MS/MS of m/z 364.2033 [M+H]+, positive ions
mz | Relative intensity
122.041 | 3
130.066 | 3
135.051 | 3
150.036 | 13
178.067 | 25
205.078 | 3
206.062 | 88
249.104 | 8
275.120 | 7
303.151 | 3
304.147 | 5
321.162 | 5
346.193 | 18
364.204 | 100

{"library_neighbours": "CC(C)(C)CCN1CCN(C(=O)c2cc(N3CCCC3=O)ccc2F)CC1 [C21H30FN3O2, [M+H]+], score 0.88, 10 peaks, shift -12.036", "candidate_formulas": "C19H26FN3O3 (+0.6 ppm), C17H26ClN7 (+6.1 ppm), C11H27F2N5O6 (+8.5 ppm); 40 CHNOPSFCl formulas within 10 ppm", "formula": "C19H26FN3O3", "smiles": "CCC(O)CN1CCN(C(=O)c2cc(N3CCCC3=O)ccc2F)CC1", "instrument": "Bruker timsTOF Pro 2", "collision_energy": "20/40/60 eV combined", "ccs": "185.5"}
